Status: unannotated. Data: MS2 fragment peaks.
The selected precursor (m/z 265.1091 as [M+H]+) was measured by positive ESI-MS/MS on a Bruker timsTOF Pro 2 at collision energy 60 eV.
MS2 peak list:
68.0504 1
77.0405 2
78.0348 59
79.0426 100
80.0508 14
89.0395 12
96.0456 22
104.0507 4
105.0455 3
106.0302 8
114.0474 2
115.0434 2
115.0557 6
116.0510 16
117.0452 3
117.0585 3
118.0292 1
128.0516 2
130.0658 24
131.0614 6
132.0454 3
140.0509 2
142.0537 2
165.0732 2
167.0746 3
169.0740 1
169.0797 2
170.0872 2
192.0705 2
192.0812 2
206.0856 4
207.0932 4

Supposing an [M+H]+ ion, M works out to 265.1091 - 1.0073 = 264.1018 Da.
20 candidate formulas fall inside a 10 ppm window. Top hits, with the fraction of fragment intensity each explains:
C12H13FN4O2 -1.6 ppm, 100%
C15H12N4O +2.7 ppm, 97%
C13H17N2O2P -3.6 ppm, 98%
Rather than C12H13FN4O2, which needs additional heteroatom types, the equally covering C15H12N4O is selected (+2.7 ppm, RDBE 12).
Fragment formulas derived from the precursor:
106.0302 C6H4NO+, loss of C9H9N3
104.0507 C7H6N+, loss of C8H7N3O
80.0508 C5H6N+, loss of C10H7N3O
79.0426 C5H5N+, loss of C10H8N3O
78.0348 C5H4N+, loss of C10H9N3O
Candidate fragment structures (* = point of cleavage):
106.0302 *C(=O)c1ccncc1
80.0508 *c1ccncc1
79.0426 *c1ccncc1
78.0348 *c1ccncc1
This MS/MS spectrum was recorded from O=C(Nc1cccc(-c2ccn[nH]2)c1)c1ccncc1, which has the formula C15H12N4O.
